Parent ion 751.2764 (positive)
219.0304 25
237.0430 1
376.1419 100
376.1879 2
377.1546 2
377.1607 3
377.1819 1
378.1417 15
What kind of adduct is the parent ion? [2M+H]+. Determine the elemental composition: C19H22ClN3O3. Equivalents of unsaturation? 10. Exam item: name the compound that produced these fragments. 3-{1-[1-(2-chlorophenyl)-4-methyl-1H-pyrazole-3-carbonyl]piperidin-3-yl}propanoic acid. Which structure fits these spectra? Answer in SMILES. Cc1cn(-c2ccccc2Cl)nc1C(=O)N1CCCC(CCC(=O)O)C1. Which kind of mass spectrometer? Bruker timsTOF Pro 2. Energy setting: 40 eV. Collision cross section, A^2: 251.2.
